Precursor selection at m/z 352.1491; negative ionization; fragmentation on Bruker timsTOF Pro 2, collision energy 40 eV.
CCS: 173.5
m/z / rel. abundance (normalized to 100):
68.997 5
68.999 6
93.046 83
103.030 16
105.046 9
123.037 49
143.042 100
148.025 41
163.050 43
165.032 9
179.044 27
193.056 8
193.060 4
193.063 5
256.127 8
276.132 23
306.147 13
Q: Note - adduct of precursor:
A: [M+HCOO]-
Q: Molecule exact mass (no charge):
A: 307.1508
Q: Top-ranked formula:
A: C13H20F3N3O2
Q: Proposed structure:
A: CCC(C)(C)NC(=O)Cn1cc(CCO)c(C(F)(F)F)n1
